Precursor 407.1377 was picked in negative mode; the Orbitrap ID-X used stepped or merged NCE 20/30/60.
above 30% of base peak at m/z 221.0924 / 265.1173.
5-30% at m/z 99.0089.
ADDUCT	[M+Cl]-
CANDIDATE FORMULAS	C20H24N2O5 (-0.6 ppm), C23H29ClS (+1.2 ppm), C13H30ClN4O4P (-2.7 ppm); 39 CHNOPSFCl formulas within 5 ppm
FORMULA	C20H24N2O5
SMILES	CC(C)CC(=O)NCCn1cc(C(=O)O)c(=O)cc1C(O)c1ccccc1
